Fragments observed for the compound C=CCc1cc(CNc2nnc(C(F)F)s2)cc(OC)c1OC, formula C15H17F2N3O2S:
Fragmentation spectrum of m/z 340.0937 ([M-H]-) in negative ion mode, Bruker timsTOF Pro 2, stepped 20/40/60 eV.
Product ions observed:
81.9762:8 100.9743:3[C3FNS-] 148.9869:9 199.0514:3 200.0594:11 202.0878:3 210.0688:3 215.0832:23 225.0669:2 231.1147:44 238.0626:18 242.0401:3 253.0855:6 268.1098:8 270.0351:32 285.0579:16[C14H11N3O2S-] 305.0650:4[C14H12FN3O2S-] 320.0876:100[C15H15FN3O2S-] 340.0939:49[C15H16F2N3O2S-]
Collision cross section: 183.6
